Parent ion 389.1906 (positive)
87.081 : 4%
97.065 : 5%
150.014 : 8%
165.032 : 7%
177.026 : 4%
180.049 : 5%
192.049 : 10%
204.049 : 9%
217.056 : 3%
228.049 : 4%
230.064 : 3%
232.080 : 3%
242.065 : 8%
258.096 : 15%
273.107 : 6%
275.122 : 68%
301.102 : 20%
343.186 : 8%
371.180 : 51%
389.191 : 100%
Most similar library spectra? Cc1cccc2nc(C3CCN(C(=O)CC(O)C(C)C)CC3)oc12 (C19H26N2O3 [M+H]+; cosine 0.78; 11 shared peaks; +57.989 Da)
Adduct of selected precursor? [M+H]+
Mass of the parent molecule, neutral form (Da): 388.1821
Which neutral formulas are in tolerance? C16H23F3N6O2 (-0.3 ppm), C18H26F6O2 (-1.0 ppm), C14H28N8OS2 (+1.5 ppm), C21H28N2O3S (+3.2 ppm), C14H29FN2O9 (-6.1 ppm); 92 CHNOPSFCl formulas within 10 ppm
Formula: C21H28N2O3S
Q: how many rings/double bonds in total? 9
Groups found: amide, alcohol, methoxy, benzene ring, piperidine, thiazole
Structure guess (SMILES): C(=O)(N1CCC(c2nc(-c3ccccc3OC)cs2)CC1)C(C)(O)CCC
MS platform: Bruker timsTOF Pro 2
CE: 20/40/60 eV combined
